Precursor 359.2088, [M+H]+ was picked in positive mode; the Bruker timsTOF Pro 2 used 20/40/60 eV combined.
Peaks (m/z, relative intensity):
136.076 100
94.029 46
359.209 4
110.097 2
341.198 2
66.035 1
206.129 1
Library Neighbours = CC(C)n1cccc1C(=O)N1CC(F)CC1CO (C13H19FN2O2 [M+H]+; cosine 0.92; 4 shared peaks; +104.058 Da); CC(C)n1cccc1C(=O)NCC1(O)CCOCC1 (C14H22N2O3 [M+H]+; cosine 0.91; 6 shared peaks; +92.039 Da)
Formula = C19H26N4O3
Smiles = CC(C)n1cccc1C(=O)NCC1CC(c2nc(C3CC3)no2)CC1O
